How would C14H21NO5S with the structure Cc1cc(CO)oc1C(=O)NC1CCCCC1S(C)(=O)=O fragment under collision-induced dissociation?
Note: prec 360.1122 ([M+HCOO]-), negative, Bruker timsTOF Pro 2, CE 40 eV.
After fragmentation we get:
strong (>30%): 78.985 [CH3O2S-] 63.962 [O2S-]
medium (5-30%): 202.055 [C8H12NO3S-]
